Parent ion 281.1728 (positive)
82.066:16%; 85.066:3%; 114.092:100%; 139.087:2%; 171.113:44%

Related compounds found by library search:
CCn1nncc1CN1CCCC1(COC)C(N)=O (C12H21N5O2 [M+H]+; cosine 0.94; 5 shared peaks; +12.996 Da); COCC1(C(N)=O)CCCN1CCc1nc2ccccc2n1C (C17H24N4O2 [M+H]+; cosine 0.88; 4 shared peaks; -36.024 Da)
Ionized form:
[M+H]+
Formulas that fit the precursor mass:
C17H25FS (-2.1 ppm), C12H20N6O2 (+2.7 ppm), C12H28N2OS2 (+4.3 ppm), C16H24O4 (-6.9 ppm), C14H29ClOS (+9.8 ppm); 15 CHNOPSFCl formulas within 10 ppm
Chemical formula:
C12H20N6O2
What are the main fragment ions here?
171.113 C8H15N2O2+; 114.092 C6H12NO+; 82.066 C5H8N+
Canonical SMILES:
COCC1(C(N)=O)CCCN1Cc1nnnn1C1CC1
Instrument:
Bruker timsTOF Pro 2
Collision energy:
20/40/60 eV combined
Collision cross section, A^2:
162.3
